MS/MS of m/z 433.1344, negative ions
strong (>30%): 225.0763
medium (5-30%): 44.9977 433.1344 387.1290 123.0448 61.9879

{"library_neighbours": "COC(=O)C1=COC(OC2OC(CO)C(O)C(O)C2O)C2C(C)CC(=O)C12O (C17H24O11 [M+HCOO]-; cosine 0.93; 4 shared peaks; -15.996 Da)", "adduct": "[M+HCOO]-", "neutral_mass": "388.1369", "formula": "C17H24O10", "neutral_losses": "CH2O2 (formic acid from the adduct) to 387.1290", "np_class": "Terpenoids > Monoterpenoids > Iridoids monoterpenoids", "groups": "ester, alcohol, methoxy, glycoside", "name": "Geniposide", "smiles": "COC(=O)C1=COC(OC2OC(CO)C(O)C(O)C2O)C2C(CO)=CCC12", "main_family": "Rubiaceae", "instrument": "Orbitrap ID-X", "collision_energy": "15% (normalized)"}
